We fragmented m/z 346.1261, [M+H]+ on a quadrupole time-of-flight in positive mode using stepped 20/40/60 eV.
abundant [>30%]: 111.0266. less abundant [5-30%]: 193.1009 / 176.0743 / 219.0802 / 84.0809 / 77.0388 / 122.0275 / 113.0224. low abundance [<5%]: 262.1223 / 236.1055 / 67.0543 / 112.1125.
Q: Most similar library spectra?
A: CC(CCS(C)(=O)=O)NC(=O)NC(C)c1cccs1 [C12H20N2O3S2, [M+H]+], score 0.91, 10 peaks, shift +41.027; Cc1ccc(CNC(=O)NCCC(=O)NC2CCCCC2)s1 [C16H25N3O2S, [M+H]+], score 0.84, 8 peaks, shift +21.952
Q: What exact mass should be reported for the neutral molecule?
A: 345.1181
Q: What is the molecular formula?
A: C14H23N3O3S2
Q: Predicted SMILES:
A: CCS(=O)(=O)N1CCC(NC(=O)NC(C)c2cccs2)CC1
